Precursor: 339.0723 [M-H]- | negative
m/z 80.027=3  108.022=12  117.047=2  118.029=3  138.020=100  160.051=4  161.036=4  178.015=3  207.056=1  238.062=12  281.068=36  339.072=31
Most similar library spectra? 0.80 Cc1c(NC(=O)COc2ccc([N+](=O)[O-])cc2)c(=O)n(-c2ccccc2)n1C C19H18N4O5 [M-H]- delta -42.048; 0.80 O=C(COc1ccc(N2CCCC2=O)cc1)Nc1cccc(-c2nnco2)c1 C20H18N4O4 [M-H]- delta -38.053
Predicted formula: C16H12N4O5
Note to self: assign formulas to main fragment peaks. 161.036 C8H5N2O2-; 160.051 C8H6N3O-; 138.020 C6H4NO3-; 118.029 C7H4NO-
Resolved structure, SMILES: O=C(COc1cccc([N+](=O)[O-])c1)Nc1cccc(-c2nnco2)c1
Annotated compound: 2-(3-nitrophenoxy)-N-[3-(1,3,4-oxadiazol-2-yl)phenyl]acetamide
MS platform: Bruker timsTOF Pro 2
CE: stepped 20/40/60 eV
CCS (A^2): 191.6
